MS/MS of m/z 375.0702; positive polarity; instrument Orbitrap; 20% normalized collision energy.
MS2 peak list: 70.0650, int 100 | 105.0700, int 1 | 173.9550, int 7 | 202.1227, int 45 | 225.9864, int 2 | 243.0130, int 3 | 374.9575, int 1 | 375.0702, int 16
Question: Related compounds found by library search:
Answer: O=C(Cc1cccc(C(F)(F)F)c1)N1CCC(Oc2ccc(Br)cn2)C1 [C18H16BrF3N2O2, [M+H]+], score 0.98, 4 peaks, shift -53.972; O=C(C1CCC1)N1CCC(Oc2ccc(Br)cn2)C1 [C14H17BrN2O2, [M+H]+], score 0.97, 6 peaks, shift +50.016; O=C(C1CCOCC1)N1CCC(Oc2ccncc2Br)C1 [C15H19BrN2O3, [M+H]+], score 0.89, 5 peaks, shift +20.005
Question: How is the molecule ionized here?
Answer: [M+H]+
Question: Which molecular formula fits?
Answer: C18H19BrN2O2
Question: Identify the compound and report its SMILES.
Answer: Cc1cccc(CC(=O)N2CCC(Oc3ncccc3Br)C2)c1
